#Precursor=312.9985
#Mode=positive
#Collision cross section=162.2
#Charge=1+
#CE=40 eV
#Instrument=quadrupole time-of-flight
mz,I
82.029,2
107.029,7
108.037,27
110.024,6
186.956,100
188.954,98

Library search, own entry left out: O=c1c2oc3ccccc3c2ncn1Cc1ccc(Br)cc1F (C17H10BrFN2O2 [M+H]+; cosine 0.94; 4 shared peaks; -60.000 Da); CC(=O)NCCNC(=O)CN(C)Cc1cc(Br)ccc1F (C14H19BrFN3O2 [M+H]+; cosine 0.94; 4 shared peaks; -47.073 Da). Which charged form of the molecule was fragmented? [M+H]+. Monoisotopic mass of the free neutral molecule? 311.9910. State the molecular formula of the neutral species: C12H10BrFN2O2. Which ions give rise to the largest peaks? 186.956 C7H5BrF+; 108.037 C7H5F+; 107.029 C7H4F+. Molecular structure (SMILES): Cc1cc(C(=O)NCc2cc(Br)ccc2F)on1.
